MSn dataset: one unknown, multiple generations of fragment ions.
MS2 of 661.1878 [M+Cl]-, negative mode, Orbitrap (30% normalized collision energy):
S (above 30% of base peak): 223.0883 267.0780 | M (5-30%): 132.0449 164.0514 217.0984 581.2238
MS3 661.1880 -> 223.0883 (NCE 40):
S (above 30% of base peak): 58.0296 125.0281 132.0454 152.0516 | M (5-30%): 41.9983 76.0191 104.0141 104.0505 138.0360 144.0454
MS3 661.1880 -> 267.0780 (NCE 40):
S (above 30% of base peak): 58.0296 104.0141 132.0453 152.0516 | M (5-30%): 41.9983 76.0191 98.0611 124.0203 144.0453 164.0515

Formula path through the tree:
C31H32ClF2N4O8- -(C20H20ClFN2O6)-> C11H12FN2O2-
C31H32ClF2N4O8- -(C16H21ClF2N2O5)-> C15H11N2O3-
formula	C31H32F2N4O8
smiles	CC(=O)NCC1CN(c2ccc(OCC3(O)CCN(c4cc5c(cc4F)c(=O)c(C(=O)O)cn5C4CC4)CC3)c(F)c2)C(=O)O1
